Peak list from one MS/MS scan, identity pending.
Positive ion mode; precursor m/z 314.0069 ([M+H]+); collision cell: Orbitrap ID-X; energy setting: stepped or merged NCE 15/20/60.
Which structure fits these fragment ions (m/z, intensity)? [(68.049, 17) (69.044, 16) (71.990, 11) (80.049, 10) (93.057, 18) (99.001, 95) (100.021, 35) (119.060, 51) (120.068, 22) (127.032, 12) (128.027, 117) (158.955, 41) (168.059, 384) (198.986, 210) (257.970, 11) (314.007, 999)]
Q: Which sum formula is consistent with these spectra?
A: C10H12BrN5S
Q: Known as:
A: 2-{3-[(4-bromo-1H-pyrazol-1-yl)methyl]azetidin-1-yl}-5-methyl-1,3,4-thiadiazole
Q: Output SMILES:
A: n1nc(N2CC(Cn3cc(Br)cn3)C2)sc1C
